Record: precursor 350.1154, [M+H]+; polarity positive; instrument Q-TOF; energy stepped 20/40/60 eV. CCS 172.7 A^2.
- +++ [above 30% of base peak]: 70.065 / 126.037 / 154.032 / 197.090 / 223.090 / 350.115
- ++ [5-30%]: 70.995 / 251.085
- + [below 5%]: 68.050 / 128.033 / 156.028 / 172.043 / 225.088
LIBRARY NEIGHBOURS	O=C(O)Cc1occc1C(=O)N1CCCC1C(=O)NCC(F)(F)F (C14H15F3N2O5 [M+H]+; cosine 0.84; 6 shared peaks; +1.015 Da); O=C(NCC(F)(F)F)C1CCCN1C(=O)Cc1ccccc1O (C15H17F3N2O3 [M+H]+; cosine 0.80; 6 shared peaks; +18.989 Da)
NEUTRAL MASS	349.1072
FORMULA	C14H18F3N3O2S
SMILES	CCc1nc(CC(=O)N2CCCC2C(=O)NCC(F)(F)F)cs1
